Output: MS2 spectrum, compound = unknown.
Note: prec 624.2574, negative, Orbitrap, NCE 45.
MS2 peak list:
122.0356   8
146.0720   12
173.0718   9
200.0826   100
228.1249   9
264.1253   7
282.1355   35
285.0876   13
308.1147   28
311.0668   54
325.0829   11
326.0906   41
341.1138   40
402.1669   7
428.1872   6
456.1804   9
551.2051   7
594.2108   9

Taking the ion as [M-H]-, the neutral mass is 624.2574 + 1.0073 = 625.2647 Da.
Q: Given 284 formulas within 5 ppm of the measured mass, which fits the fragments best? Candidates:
C31H37F2N7O3S 0.0 ppm, 100%
C25H36F5N7O6 -0.1 ppm, 100%
C33H35N7O6 -0.3 ppm, 100%
C30H39ClF3N5O4 +0.7 ppm, 100%
Tie-break: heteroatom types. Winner C33H35N7O6 (-0.3 ppm, RDBE 20); runner-up C25H36F5N7O6 needs more element kinds.
Interpretation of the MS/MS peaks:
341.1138 C18H17N2O5-, loss of C15H17N5O
325.0829 C17H13N2O5-, loss of C16H21N5O
308.1147 C16H14N5O2-, loss of C17H20N2O4
282.1355 C15H16N5O-, loss of C18H18N2O5
173.0718 C10H9N2O-, loss of C23H25N5O5
Name: CHMFL-BMX-078; Formula: C33H35N7O6; SMILES: C=CC(=O)Nc1cc(Nc2ncc(C(=O)Nc3cc(NC(=O)c4cc(OC)c(OC)c(OC)c4)ccc3C)c(NC)n2)ccc1C
